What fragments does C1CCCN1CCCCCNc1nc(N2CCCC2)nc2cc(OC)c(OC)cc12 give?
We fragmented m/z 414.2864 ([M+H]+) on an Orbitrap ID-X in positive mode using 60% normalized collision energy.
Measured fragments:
strong (>30%): 140.143 [C9H18N+]
medium (5-30%): 84.080 [C5H10N+] 98.096 [C6H12N+] 119.085 259.119 [C13H15N4O2+] 273.135 [C14H17N4O2+] 275.151 [C14H19N4O2+] 287.151 [C15H19N4O2+] 327.182 [C18H23N4O2+] 343.213 [C19H27N4O2+]
weak (<5%): 70.065 [C4H8N+] 72.080 [C4H10N+] 260.138 274.143 [C14H18N4O2+] 301.167 [C16H21N4O2+]
